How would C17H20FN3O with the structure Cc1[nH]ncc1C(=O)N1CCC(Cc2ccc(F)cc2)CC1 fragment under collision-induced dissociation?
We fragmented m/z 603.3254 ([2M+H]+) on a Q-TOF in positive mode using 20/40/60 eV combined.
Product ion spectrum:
- DOMINANT: 302.167
Collision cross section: 252.2
